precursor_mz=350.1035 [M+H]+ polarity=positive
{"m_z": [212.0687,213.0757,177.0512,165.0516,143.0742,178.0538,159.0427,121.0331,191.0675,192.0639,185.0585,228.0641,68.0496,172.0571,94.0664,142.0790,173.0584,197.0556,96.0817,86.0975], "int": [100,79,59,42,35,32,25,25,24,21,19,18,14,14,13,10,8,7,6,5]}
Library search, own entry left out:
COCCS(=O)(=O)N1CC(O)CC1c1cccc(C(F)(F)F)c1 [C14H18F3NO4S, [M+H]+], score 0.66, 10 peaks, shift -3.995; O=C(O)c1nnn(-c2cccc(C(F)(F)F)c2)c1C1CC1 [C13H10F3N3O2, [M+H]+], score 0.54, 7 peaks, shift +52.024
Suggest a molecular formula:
C15H18F3NO3S
SMILES:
CC1(S(=O)(=O)N2CC(O)CC2c2ccc(C(F)(F)F)cc2)CC1
Instrument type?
Bruker timsTOF Pro 2
CE:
40 eV
CCS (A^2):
171.1
